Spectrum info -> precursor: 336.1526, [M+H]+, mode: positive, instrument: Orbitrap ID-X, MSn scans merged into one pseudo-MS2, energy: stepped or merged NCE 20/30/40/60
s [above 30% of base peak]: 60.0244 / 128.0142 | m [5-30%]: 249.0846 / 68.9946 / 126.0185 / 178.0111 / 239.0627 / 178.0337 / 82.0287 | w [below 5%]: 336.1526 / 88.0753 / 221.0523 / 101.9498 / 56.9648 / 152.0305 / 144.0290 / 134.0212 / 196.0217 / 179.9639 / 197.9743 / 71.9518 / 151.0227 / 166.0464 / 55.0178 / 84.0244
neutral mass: 335.1457
candidate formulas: C14H20F3N3O3 (-1.1 ppm), C12H25N5O2S2 (+1.1 ppm), C9H23F2N5O4S (+4.3 ppm); 21 CHNOPSFCl formulas within 5 ppm
formula: C14H20F3N3O3
fragments: 249.0846 C10H12F3N2O2+; 239.0627 C11H9F2N2O2+; 178.0111 C6H3F3NO2+; 82.0287 C4H4NO+; 68.9946 CF3+
smiles: Cc1noc(C(F)(F)F)c1C(=O)NCC(C)(C)N1CCOCC1
name: 3-methyl-N-[2-methyl-2-(morpholin-4-yl)propyl]-5-(trifluoromethyl)-1,2-oxazole-4-carboxamide
